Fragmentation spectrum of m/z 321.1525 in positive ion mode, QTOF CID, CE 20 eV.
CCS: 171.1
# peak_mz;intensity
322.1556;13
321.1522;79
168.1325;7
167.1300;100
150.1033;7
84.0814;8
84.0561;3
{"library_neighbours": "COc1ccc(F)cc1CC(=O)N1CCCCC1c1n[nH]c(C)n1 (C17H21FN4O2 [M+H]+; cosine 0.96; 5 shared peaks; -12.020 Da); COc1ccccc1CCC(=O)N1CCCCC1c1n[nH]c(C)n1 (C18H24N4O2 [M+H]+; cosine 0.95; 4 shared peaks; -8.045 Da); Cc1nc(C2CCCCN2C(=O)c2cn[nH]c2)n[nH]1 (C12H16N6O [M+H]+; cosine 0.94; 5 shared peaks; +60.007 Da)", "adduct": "[M+H]+", "formula": "C16H18F2N4O", "diagnostic_ions": "84.0814 = tetrahydropyridinium (piperidine type)", "groups": "amide, benzene ring, piperidine, aryl fluoride", "smiles": "Cc1nc(C2CCCCN2C(=O)Cc2c(F)cccc2F)n[nH]1"}
